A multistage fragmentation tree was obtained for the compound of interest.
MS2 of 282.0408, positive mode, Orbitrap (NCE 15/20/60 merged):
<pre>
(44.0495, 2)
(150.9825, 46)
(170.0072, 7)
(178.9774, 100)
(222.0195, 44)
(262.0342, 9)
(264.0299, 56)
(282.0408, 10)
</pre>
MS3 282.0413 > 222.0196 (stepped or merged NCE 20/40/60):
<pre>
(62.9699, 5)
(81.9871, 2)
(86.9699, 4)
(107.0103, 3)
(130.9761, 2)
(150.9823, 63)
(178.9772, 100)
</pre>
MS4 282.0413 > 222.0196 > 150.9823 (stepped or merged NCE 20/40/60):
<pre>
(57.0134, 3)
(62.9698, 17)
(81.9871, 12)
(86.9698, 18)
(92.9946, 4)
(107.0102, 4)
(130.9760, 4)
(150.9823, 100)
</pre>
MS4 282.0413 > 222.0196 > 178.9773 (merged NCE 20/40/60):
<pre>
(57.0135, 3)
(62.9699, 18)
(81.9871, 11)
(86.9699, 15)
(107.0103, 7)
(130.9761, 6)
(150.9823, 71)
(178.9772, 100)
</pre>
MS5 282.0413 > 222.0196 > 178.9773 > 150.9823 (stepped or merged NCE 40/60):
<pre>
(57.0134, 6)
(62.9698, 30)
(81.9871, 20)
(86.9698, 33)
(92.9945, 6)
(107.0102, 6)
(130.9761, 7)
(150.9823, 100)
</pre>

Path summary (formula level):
C10H11F3NO3S+ -(C2H4O2)-> C8H7F3NOS+ -(C3H5NO)-> C5H2F3S+
C10H11F3NO3S+ -(C2H4O2)-> C8H7F3NOS+ -(C2H5N)-> C6H2F3OS+ -(CO)-> C5H2F3S+
{"adduct": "[M+H]+", "formula": "C10H10F3NO3S", "smiles": "CN(CCC(=O)O)C(=O)c1ccsc1C(F)(F)F"}
